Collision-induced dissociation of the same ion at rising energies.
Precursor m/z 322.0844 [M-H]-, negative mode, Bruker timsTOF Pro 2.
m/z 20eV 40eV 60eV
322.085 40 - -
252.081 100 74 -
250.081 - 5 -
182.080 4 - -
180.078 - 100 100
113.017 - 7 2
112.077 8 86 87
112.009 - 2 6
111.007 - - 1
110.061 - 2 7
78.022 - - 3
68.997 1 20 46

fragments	252.081 C11H14N3O2S-, 112.077 C6H10NO-, 68.997 CF3-
formula	C12H16F3N3O2S
smiles	Cc1cnc(NC(=O)N2CCC(C(O)C(F)(F)F)CC2)s1
